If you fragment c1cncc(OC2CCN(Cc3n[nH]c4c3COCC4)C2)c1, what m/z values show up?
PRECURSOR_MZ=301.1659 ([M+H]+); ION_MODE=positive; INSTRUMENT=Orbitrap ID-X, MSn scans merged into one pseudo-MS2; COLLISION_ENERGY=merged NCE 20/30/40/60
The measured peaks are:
51.0229 7
53.0386 7
57.0334 9
68.0130 4
68.0493 5
70.0650 66
77.0385 4
91.0541 6
95.0491 9
96.0443 26
107.0603 58
110.0599 22
137.0709 72
139.0865 33
155.0814 11
163.0866 31
165.1023 17
176.1183 5
206.1289 100
301.1662 67
